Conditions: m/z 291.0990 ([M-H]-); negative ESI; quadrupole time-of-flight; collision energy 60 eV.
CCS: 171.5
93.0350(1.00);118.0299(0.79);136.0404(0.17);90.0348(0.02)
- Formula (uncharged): C14H16N2O5
- Parent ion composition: C14H15N2O5-
- Give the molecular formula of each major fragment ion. 136.0404 C7H6NO2-, 118.0299 C7H4NO-, 93.0350 C6H5O-
- Chemical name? 1-[2-(4-carbamoylphenoxy)acetyl]pyrrolidine-2-carboxylic acid
- What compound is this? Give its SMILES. NC(=O)c1ccc(OCC(=O)N2CCCC2C(=O)O)cc1
